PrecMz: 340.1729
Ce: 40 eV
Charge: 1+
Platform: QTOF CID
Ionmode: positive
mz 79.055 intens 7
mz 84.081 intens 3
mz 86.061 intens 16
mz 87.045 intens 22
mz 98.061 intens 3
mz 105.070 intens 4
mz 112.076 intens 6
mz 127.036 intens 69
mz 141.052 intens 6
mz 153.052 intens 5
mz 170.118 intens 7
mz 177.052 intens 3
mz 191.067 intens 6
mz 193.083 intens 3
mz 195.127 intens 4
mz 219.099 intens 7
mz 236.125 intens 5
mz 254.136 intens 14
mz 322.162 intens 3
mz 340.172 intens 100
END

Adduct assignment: [M+H]+. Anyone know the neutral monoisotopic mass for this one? 339.1646. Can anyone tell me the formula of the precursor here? C18H24F2NO3+. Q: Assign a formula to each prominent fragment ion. 254.136 C14H18F2NO+; 219.099 C14H13F2+; 127.036 C7H5F2+; 87.045 C4H7O2+; 86.061 C4H8NO+. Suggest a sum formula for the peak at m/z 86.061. C4H8NO+. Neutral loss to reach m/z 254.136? C4H6O2. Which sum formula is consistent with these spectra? C18H23F2NO3. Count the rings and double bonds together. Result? 7. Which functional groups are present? carboxylic acid, alcohol, tertiary amine, benzene ring, piperidine, pyrrolidine, aryl fluoride. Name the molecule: 4-{3-[(2,4-difluorophenyl)methyl]-3-hydroxy-8-azabicyclo[3.2.1]octan-8-yl}butanoic acid. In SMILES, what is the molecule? O=C(O)CCCN1C2CCC1CC(O)(Cc1ccc(F)cc1F)C2.
